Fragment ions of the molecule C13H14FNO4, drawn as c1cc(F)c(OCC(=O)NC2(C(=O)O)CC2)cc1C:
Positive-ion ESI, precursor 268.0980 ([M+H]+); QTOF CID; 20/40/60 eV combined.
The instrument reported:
- 30-100%: 222.093
- 5-30%: 83.030, 91.055, 97.053, 109.045, 139.056, 146.098, 174.092, 202.087, 250.089
- 0-5%: 111.061, 187.064
CCS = 156.7
